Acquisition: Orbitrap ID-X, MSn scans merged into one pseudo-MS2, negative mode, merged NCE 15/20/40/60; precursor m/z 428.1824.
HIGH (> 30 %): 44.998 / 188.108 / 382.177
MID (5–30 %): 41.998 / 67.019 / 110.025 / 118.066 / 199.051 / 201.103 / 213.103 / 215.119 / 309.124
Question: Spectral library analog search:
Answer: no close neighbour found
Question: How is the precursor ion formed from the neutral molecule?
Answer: [M+HCOO]-
Question: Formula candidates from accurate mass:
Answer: C11H23F2N9O4 (+0.2 ppm), C21H25N3O4 (-0.8 ppm), C14H25N9O2S (-2.6 ppm), C22H26FN3S (+2.7 ppm), C14H30FN5O2S2 (+4.4 ppm); 34 CHNOPSFCl formulas within 5 ppm
Question: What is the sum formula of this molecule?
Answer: C21H25N3O4
Question: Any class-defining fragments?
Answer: 41.998 = cyanate
Question: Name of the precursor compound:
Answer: 7-BUTANAMIDO-2-(FURAN-2-CARBONYL)-N,N-DIMETHYL-1,2,3,4-TETRAHYDROISOQUINOLINE-3-CARBOXAMIDE
Question: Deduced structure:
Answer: CN(C)C(=O)C1Cc2ccc(NC(=O)CCC)cc2CN1C(=O)c1ccco1
